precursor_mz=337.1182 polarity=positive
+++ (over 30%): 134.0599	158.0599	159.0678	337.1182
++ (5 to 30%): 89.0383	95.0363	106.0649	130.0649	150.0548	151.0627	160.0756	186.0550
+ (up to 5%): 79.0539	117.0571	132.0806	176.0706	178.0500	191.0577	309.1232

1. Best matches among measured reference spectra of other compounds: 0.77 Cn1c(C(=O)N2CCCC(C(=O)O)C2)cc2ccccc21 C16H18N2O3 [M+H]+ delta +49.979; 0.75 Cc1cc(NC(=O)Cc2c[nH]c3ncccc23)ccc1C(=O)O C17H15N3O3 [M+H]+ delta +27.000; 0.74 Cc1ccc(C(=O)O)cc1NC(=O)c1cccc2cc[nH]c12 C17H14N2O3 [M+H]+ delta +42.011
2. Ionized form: [M+H]+
3. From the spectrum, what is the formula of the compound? C19H16N2O4
4. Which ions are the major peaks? 159.0678 C10H9NO+, 158.0599 C10H8NO+, 134.0599 C8H8NO+
5. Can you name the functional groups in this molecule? amide; benzene ring; pyridine
6. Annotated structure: Cn1c(=O)cc(C(=O)Nc2ccc3c(c2)OCCO3)c2ccccc21
7. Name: CeMMEC13
8. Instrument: Orbitrap ID-X
9. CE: NCE 20/45/60 merged
